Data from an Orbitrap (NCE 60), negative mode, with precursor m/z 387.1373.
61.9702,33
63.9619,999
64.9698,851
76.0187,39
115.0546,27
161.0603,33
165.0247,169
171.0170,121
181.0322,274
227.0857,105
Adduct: [M-H]-
Candidate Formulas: C20H24N2O4S (-2.8 ppm), C10H20ClF3N10O (-4.2 ppm), C15H27F2O7P (-4.3 ppm); 67 CHNOPSFCl formulas within 5 ppm
Formula: C20H24N2O4S
Precursor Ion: C20H23N2O4S-
Groups: carboxylic acid; tertiary amine; sulfonamide; benzene ring
Smiles: c12cc(C(=O)O)cc(S(=O)(=O)NCC(c3ccccc3)N(C)C)c1CCC2
